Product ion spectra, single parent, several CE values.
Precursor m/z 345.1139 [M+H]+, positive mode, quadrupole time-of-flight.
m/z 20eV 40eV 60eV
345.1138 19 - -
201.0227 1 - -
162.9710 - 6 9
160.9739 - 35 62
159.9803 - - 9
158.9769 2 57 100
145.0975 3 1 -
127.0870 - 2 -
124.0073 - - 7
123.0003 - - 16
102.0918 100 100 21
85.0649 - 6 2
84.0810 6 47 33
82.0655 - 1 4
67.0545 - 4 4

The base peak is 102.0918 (C5H12NO+) when the collision energy is low and 158.9769 (C7H5Cl2+) when it is high.
1. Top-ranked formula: C16H22Cl2N2O2
2. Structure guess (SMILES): CCCC(NC(=O)N1CCCC1CO)c1ccc(Cl)c(Cl)c1
